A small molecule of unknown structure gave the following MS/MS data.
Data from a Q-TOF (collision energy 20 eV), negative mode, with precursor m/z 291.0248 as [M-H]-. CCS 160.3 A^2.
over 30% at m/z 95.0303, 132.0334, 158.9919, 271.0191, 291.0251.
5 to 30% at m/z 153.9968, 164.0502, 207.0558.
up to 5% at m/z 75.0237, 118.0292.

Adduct [M-H]- -> M = 291.0248 + 1.0073 = 292.0321 Da
formula_candidates=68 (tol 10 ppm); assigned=C13H9FN2O3S; error=+1.0 ppm; rdbe=10
Proposed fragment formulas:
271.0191 C13H7N2O3S-, loss of hydrogen fluoride (FH)
158.9919 C6H4FO2S-, loss of C7H4N2O
153.9968 C6H4NO2S-, loss of C7H4FNO
132.0334 C7H4N2O-, loss of C6H4FO2S
95.0303 C6H4F-, loss of C7H4N2O3S
This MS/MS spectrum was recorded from O=S(=O)(Nc1noc2ccccc12)c1ccccc1F, which has the formula C13H9FN2O3S.
